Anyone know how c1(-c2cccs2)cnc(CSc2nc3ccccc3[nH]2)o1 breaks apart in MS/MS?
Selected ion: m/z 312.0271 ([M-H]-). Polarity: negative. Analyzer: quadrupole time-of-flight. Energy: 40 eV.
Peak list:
148.0097 100 C7H4N2S-
149.0177 89 C7H5N2S-
117.0451 9 C7H5N2-
161.0176 8 C8H5N2S-
160.0099 3
104.0379 3
Ion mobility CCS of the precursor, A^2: 171.2
